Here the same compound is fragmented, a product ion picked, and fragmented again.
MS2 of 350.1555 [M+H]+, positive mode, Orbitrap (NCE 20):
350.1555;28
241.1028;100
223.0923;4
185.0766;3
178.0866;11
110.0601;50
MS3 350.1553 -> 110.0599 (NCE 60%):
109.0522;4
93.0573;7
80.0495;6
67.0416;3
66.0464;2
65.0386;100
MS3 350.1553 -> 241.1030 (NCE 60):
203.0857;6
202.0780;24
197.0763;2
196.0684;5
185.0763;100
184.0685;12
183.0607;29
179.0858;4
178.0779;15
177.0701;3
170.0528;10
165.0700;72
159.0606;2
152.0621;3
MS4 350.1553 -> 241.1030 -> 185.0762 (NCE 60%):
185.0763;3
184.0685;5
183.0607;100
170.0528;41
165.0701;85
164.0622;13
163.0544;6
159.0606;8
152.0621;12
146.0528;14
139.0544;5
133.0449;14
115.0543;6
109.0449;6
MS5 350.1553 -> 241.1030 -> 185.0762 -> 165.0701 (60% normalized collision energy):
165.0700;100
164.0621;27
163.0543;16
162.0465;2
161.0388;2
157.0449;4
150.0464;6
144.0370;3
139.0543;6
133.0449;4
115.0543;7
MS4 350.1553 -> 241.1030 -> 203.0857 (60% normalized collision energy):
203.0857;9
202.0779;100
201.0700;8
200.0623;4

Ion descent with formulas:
C22H21FNO2+ -(C16H13FO)-> C6H8NO+
C22H21FNO2+ -(C6H7NO)-> C16H14FO+ -(C3H4O)-> C13H10F+ -(FH)-> C13H9+
C22H21FNO2+ -(C6H7NO)-> C16H14FO+ -(FH3O)-> C16H11+
formula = C22H20FNO2
smiles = O=C(CCCc1ccc(-c2ccccc2F)cc1)Nc1ccc(O)cc1
name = CMPD1
